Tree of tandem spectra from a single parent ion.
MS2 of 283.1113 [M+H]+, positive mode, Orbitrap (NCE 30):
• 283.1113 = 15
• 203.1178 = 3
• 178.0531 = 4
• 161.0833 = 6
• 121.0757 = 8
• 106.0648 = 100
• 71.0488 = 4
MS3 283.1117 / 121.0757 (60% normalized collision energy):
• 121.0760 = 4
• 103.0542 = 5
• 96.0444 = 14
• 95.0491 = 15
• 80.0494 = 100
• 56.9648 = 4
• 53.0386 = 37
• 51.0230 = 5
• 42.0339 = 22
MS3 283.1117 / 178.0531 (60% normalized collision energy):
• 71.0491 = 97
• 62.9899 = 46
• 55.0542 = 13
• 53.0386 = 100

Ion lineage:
C13H19N2O3S+, minus C6H10O3S gives C7H9N2+
C13H19N2O3S+, minus C7H7N gives C6H12NO3S+
- Molecular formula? C13H18N2O3S
- Tentative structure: CC(NC(=O)C1(S(C)(=O)=O)CCC1)c1cccnc1
